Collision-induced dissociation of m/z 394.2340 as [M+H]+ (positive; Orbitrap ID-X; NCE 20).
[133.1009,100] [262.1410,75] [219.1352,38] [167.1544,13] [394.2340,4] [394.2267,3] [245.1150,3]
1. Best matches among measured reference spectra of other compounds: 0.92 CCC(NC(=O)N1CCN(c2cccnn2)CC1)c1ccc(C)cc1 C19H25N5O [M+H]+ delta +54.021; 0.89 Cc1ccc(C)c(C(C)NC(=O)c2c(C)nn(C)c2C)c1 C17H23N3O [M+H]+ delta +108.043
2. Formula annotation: C21H27N7O
3. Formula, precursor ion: C21H28N7O+
4. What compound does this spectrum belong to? N-[1-(3,5-dimethylphenyl)ethyl]-4-{1-methyl-1H-pyrazolo[3,4-d]pyrimidin-4-yl}piperazine-1-carboxamide
5. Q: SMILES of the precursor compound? Cc1cc(C)cc(C(C)NC(=O)N2CCN(c3ncnc4c3cnn4C)CC2)c1
